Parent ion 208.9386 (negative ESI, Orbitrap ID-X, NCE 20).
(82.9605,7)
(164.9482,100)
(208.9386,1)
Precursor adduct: [M-H]-. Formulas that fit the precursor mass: C5H3FO4S2 (+0.9 ppm), C5HClF2N2OS (-3.5 ppm), C7H2Cl2F2O (+3.8 ppm), C6H2ClF2O2P (+4.7 ppm); 5 CHNOPSFCl formulas within 5 ppm. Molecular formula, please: C5H3FO4S2. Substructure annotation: carboxylic acid, thiophene. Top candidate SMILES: O=S(=O)(F)c1csc(C(=O)O)c1.
